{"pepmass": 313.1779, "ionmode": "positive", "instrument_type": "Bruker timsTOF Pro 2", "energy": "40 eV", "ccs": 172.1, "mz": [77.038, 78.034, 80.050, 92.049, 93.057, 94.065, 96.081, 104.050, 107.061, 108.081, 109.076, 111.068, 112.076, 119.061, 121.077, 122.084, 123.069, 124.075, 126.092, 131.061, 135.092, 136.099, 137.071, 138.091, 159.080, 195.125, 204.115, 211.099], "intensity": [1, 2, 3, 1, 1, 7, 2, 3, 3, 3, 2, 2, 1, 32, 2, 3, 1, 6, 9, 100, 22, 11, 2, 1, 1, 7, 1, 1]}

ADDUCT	[M+H]+
NEUTRAL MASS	312.1699
FORMULA	C16H20N6O
SMILES	n1nn(C)cc1C1CN(Cc2cccc3nccn23)CC1OC
